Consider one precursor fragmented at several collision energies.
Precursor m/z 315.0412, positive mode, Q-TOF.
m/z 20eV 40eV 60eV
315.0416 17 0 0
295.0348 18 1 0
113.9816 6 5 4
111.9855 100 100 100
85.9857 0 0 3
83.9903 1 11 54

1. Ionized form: [M+H]+
2. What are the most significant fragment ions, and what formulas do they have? 295.0348 C13H9F2N2O2S+; 111.9855 C4H2NOS+; 83.9903 C3H2NS+
3. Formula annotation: C13H9F3N2O2S
4. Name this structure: 4-(1,3-thiazole-4-carbonyl)-6-(trifluoromethyl)-3,4-dihydro-2H-1,4-benzoxazine
5. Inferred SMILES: O=C(c1cscn1)N1CCOc2ccc(C(F)(F)F)cc21
